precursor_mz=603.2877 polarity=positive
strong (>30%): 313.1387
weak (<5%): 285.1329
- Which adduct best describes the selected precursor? [2M+Na]+
- Identify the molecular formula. C13H18N6O2
- Precursor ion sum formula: C26H36N12NaO4+
- Main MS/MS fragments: 313.1387 C13H18N6NaO2+
- how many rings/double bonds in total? 8
- Structure, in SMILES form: C(=O)(NCCNC(=O)C(C)C)c1cnc2c(c1)nnn2C
- MS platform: Bruker timsTOF Pro 2
- Energy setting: 20/40/60 eV combined
- CCS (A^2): 238.8
